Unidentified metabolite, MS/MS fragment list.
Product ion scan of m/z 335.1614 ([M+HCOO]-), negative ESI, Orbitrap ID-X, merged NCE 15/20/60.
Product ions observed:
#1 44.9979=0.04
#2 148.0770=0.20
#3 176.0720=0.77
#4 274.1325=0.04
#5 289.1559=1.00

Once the [M+HCOO]- adduct is accounted for, M = 335.1614 - 44.9982 = 290.1632 Da.
6 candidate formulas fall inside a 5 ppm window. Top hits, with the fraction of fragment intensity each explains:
C16H22N2O3 +0.5 ppm, 100%
C14H24F2N2S +1.3 ppm, 62%
C11H23ClN6O +3.5 ppm, 53%
C10H23N6O2P +4.1 ppm, 62%
Formula C16H22N2O3 matches the most product ion signal (+0.5 ppm, 7 rings plus double bonds).
Explained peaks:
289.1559 C16H21N2O3-, loss of formic acid from the adduct (CH2O2)
274.1325 C15H18N2O3-, loss of C2H5O2
176.0720 C10H10NO2-, loss of C7H13NO3
148.0770 C9H10NO-, loss of C8H13NO4
Confirmed: COc1cc(C)c(NC(=O)C2CCCC(=O)N2)c(C)c1C (C16H22N2O3).
